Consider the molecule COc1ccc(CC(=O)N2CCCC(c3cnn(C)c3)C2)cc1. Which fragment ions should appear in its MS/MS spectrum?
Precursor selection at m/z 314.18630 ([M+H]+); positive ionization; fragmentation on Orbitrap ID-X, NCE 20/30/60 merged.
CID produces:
strong (>30%): 95.06019 [C5H7N2+] 121.06467 [C8H9O+] 166.13391 [C9H16N3+] 314.18630 [C18H24N3O2+]
medium (5-30%): 70.06495 [C4H8N+] 84.08061 [C5H10N+] 149.10727 [C9H13N2+]
weak (<5%): 67.05404 [C5H7+] 83.06017 [C4H7N2+] 108.08050 [C7H10N+] 137.10712 [C8H13N2+] 150.09133 [C9H12NO+]
